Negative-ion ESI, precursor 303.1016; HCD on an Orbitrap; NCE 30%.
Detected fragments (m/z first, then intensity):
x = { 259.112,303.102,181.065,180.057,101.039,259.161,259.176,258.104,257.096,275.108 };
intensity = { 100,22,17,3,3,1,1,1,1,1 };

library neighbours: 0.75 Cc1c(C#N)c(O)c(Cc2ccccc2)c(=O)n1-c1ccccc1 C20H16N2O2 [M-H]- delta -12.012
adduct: [M-H]-
formula: C20H16O3
fragments: 259.112 C19H15O-, 181.065 C13H9O-
groups: benzene ring
name: 2-benzyl-1-hydroxy-5,6-dihydro-3H-benzo[f]chromen-3-one
smiles: O=c1oc2c(c(O)c1Cc1ccccc1)-c1ccccc1CC2
